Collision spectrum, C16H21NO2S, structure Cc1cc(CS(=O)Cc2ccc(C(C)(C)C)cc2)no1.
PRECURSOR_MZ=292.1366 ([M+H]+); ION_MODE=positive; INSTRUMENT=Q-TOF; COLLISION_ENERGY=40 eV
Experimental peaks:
147.117 100
132.094 55
119.086 29
117.070 24
105.070 20
91.055 5
107.086 4
131.086 2
145.102 2
